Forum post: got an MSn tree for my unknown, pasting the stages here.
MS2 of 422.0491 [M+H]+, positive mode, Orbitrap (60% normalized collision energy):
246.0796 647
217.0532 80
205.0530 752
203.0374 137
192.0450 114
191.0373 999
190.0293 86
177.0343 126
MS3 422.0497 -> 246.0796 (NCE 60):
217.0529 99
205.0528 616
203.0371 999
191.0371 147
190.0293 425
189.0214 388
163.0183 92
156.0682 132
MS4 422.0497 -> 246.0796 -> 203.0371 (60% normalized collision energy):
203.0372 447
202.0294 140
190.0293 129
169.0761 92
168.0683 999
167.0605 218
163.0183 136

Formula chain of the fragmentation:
C19H18Cl2N3O2S+ -(C6H5ClO2S)-> C13H13ClN3+ -(C2H5N)-> C11H8ClN2+
MolecularFormula: C19H17Cl2N3O2S
Assign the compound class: Organoheterocyclic compounds > Diazinanes > Piperazines
Which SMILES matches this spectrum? c1(S(=O)(=O)N2CCN(c3ccnc4cc(Cl)ccc34)CC2)ccc(Cl)cc1
